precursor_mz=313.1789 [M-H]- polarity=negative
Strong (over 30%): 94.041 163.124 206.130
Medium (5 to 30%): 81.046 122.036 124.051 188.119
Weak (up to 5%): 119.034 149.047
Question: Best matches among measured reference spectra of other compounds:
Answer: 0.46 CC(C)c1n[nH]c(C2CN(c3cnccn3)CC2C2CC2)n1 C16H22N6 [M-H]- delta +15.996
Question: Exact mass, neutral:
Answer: 314.1855
Question: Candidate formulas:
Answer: C16H22N6O (+2.1 ppm), C12H27FN2O6 (+2.7 ppm), C18H31ClS (+8.5 ppm), C9H27N6O4P (+9.7 ppm); 23 CHNOPSFCl formulas within 10 ppm
Question: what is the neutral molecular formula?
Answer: C16H22N6O
Question: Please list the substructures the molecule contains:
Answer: amide; pyrazole; pyrimidine
Question: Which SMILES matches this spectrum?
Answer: C1CCCCC1n1ncc(C(=O)NCc2cncnc2N)c1C
Question: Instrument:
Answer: Bruker timsTOF Pro 2
Question: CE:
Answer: 40 eV
Question: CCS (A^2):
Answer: 185.6
